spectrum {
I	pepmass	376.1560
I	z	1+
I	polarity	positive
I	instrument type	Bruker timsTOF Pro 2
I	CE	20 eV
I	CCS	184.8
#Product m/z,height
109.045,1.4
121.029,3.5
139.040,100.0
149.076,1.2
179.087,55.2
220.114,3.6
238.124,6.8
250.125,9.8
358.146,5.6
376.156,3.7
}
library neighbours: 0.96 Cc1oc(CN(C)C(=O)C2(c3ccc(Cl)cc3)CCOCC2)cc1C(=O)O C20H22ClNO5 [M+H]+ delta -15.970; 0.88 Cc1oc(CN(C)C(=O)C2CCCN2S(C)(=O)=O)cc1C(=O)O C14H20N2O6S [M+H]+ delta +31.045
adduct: [M+H]+
neutral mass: 375.1482
formula: C20H22FNO5
fragments: 358.146 C20H21FNO4+; 250.125 C14H17FNO2+; 238.124 C13H17FNO2+; 220.114 C13H15FNO+; 179.087 C11H12FO+; 139.040 C7H7O3+; 121.029 C7H5O2+
smiles: Cc1oc(CN(C)C(=O)C2(c3ccc(F)cc3)CCOCC2)cc1C(=O)O
